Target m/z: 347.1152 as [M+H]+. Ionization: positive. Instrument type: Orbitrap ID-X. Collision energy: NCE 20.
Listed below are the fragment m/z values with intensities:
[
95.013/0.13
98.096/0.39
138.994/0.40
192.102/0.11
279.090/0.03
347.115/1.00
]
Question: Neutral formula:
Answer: C18H19ClN2O3
Question: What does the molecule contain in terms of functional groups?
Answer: amide, benzene ring, piperidine, furan, aryl chloride
Question: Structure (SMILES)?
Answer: O=C(NCC1CCN(C(=O)c2ccoc2)CC1)c1ccccc1Cl
